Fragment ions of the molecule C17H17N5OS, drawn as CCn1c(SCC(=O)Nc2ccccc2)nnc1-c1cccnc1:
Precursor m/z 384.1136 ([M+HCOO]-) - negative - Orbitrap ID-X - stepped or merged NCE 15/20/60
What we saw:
69.045 67
173.082 84
176.015 88
177.023 275
205.054 707 C9H9N4S-
236.093 98
264.125 121
338.108 999 C17H16N5OS-
